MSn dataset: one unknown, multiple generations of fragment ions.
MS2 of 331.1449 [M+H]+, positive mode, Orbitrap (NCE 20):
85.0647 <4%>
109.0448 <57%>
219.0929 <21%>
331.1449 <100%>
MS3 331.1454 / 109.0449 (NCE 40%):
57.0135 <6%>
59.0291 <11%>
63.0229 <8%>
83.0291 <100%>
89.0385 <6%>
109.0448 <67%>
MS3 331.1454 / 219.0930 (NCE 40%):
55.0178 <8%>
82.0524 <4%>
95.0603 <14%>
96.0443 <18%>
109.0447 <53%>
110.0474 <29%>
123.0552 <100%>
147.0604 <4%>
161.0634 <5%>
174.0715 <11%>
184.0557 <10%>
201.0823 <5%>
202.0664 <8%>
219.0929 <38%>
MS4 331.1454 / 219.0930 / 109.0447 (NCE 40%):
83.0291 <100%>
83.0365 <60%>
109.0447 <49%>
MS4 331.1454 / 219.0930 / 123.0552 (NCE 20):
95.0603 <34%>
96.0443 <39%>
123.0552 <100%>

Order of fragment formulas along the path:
C18H20FN2O3+, minus C11H14N2O3 gives C7H6F+
C18H20FN2O3+, minus C6H8O2 gives C12H12FN2O+, minus C5H6N2O gives C7H6F+
C18H20FN2O3+, minus C6H8O2 gives C12H12FN2O+, minus C6H5F gives C6H7N2O+
Question: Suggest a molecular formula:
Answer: C18H19FN2O3
Question: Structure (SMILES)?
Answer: O=C(Nc1ccc(=O)n(Cc2cccc(F)c2)c1)C1CCCOC1
